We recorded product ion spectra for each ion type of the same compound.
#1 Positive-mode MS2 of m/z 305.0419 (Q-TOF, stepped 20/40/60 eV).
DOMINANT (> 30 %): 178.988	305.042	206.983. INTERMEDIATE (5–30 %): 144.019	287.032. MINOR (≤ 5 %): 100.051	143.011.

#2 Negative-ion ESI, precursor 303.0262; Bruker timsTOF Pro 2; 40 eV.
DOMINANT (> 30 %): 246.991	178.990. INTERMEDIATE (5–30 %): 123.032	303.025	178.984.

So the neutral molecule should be 304.0346 from 305.0419 as [M+H]+, 304.0335 from 303.0262 as [M-H]-.
Formula: C11H8ClF3N4O. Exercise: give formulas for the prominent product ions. from the [M+H]+ precursor, 287.032 C11H7ClF3N4+, 206.983 C8H3ClF3O+, 178.988 C7H3ClF3+. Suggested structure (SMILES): Cn1cnnc1NC(=O)c1cc(Cl)cc(C(F)(F)F)c1. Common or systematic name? 3-chloro-N-(4-methyl-4H-1,2,4-triazol-3-yl)-5-(trifluoromethyl)benzamide.
